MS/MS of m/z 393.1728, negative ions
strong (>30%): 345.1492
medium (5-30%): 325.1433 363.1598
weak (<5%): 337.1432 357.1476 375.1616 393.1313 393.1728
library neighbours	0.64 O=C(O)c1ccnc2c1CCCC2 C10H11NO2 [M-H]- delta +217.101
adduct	[M-H]-
candidate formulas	C21H27FO6 (+2.3 ppm), C23H27N2O2P (-2.4 ppm), C16H28ClF5N2O (-2.4 ppm), C24H27ClN2O (-2.8 ppm), C16H29Cl2FN6 (-3.6 ppm); 46 CHNOPSFCl formulas within 5 ppm
formula	C21H27FO6
smiles	CC12C=CC(=O)C=C1CCC1C3CC(O)C(O)(C(=O)CO)C3(C)CC(O)C12F
name	triamcinolone
instrument	Orbitrap ID-X
collision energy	15% (normalized)
